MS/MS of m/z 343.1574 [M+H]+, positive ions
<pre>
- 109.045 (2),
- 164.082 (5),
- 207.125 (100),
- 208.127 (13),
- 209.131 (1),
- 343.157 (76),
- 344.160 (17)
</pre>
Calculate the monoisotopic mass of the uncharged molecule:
342.1492
Formula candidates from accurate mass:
C11H19FN10S (+0.7 ppm), C15H28F2O2S2 (+0.7 ppm), C18H19FN4O2 (+2.7 ppm), C15H23ClF4N2 (+4.5 ppm); 56 CHNOPSFCl formulas within 10 ppm
Which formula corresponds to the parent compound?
C18H19FN4O2
Elemental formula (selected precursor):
C18H20FN4O2+
Peak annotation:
164.082 C8H10N3O+
Which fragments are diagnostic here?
109.045 = fluorobenzyl
Annotated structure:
c1cncc(C(=O)N2CCCN(C(=O)Cc3cccc(F)c3)CC2)n1
Which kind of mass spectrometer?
Bruker timsTOF Pro 2
Energy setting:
20 eV
Collision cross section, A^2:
169.4
